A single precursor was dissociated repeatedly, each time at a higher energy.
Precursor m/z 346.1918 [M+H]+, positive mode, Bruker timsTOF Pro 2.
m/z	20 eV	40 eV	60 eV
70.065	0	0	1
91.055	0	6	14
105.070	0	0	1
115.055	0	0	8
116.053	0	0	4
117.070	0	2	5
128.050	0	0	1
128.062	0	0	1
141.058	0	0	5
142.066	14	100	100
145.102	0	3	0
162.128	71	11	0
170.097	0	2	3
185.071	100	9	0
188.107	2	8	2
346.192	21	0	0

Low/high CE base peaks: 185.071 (C11H9N2O+) / 142.066 (C10H8N+).
Question: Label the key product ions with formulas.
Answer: 185.071 C11H9N2O+, 162.128 C11H16N+, 142.066 C10H8N+, 91.055 C7H7+
Question: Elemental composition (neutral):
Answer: C22H23N3O
Question: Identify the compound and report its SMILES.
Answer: c12ncccc1cccc2CNC(=O)N1CCCC1Cc1ccccc1
